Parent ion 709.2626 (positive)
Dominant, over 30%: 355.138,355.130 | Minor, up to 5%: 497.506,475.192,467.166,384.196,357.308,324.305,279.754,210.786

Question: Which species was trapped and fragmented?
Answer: [2M+H]+
Question: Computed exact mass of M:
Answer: 354.1292
Question: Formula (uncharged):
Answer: C19H16F2N4O
Question: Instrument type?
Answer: Bruker timsTOF Pro 2
Question: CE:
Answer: 60 eV
